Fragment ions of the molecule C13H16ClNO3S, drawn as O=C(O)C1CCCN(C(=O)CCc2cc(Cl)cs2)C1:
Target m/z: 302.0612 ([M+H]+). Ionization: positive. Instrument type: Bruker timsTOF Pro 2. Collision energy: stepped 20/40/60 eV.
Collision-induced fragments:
m/e, Int., Annotation
302.0629, 65, C13H17ClNO3S+
284.0513, 65, C13H15ClNO2S+
256.0565, 45, C12H15ClNOS+
144.9881, 4, C6H6ClS+
130.9724, 100, C5H4ClS+
130.0869, 53, C6H12NO2+
112.0766, 79, C6H10NO+
110.0194, 2, C6H6S+
84.0815, 63, C5H10N+
